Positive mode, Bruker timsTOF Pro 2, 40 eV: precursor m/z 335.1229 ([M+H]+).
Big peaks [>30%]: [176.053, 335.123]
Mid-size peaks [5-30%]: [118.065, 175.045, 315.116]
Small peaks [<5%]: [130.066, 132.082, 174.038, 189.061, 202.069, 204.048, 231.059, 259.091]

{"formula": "C17H19FN2O2S", "smiles": "Cc1cnccc1-c1ccc(C(=O)N2CCCOC(CF)C2)s1"}
